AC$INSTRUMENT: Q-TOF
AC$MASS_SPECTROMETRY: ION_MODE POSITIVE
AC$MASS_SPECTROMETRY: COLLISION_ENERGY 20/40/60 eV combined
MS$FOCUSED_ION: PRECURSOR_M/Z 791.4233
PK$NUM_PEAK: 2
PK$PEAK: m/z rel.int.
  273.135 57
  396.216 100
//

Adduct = [2M+H]+
Formula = C20H25N7O2
Fragments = 396.216 C20H26N7O2+; 273.135 C14H17N4O2+
Smiles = COC1(c2nc(-c3ccccn3)no2)CCN(Cc2nnc(C)n2C2CC2)CC1
